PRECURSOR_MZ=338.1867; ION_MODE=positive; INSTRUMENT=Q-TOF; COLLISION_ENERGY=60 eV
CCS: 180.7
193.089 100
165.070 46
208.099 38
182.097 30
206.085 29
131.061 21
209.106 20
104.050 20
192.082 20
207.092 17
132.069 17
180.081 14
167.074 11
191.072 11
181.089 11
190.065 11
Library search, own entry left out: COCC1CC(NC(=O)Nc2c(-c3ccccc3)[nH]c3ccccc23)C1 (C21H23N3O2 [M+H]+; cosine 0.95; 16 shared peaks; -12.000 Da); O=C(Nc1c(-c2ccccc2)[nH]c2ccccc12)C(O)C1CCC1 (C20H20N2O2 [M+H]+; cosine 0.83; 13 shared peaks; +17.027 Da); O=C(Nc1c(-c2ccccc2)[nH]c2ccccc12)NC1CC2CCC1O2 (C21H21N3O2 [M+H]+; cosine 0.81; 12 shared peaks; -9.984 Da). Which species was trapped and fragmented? [M+H]+. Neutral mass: 337.1790. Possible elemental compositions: C20H23N3O2 (+1.2 ppm), C15H26F3N3S (-1.6 ppm), C14H25F2N3O4 (-5.6 ppm), C15H29FNO4P (-7.1 ppm), C8H20F5N9 (+9.6 ppm); 30 CHNOPSFCl formulas within 10 ppm. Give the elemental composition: C20H23N3O2. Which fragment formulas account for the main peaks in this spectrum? 209.106 C14H13N2+; 208.099 C14H12N2+; 207.092 C14H11N2+; 206.085 C14H10N2+; 193.089 C14H11N+; 192.082 C14H10N+; 132.069 C8H8N2+; 131.061 C8H7N2+. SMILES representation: CCN(C(=O)Nc1c(-c2ccccc2)[nH]c2ccccc12)C(C)CO.
